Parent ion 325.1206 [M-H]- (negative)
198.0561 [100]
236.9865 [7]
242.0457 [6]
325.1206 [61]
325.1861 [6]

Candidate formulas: C15H19FN2O5 (+0.2 ppm), C12H24Cl2N4O2 (+0.8 ppm), C16H23O5P (-1.3 ppm), C18H18N2O4 (+3.7 ppm), C16H20F2N2OS (+4.4 ppm); 26 CHNOPSFCl formulas within 5 ppm. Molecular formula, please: C18H18N2O4. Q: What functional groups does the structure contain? amide; benzene ring. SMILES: C1COC(CNC(=O)c2cc3c(=O)oc4ccccc4c3n2C)C1. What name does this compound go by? 1-METHYL-4-OXO-N-[(OXOLAN-2-YL)METHYL]-1H,4H-CHROMENO[4,3-B]PYRROLE-2-CARBOXAMIDE. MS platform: Orbitrap ID-X. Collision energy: NCE 20%.
